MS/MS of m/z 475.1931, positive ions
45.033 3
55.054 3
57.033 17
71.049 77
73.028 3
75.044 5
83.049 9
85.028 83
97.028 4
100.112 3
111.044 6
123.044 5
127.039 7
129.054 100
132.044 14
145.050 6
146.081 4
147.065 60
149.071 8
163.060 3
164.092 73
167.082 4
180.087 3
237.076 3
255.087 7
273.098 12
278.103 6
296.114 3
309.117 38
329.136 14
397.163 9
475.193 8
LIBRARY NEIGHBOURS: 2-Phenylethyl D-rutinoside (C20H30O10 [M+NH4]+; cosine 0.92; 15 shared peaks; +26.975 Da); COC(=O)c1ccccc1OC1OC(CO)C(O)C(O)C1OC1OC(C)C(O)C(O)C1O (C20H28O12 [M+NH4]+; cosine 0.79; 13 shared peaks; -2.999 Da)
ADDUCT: [M+NH4]+
NEUTRAL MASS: 457.1584
CANDIDATE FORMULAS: C20H27NO11 (+1.9 ppm), C18H30Cl2F5NO2 (+4.2 ppm), C21H28FNO7S (+4.9 ppm); 119 CHNOPSFCl formulas within 5 ppm
FORMULA: C20H27NO11
PRECURSOR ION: C20H31N2O11+
SMILES: CC1OC(OC2C(OC(C#N)c3ccc(O)cc3)OC(CO)C(O)C2O)C(O)C(O)C1O
INSTRUMENT: Orbitrap ID-X
COLLISION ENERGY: stepped or merged NCE 15/20/60
